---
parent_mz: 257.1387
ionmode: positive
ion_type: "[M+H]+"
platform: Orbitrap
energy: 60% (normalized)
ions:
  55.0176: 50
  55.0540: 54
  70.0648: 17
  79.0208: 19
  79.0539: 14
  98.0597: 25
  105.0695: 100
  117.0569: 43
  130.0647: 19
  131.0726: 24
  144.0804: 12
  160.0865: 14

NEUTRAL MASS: 256.1324
FORMULA: C14H16N4O
FRAGMENTS: 98.0597 C5H8NO+; 55.0540 C4H7+; 55.0176 C3H3O+
SMILES: c1cc(-c2cn(CC3CNC(=O)C3)nn2)ccc1C
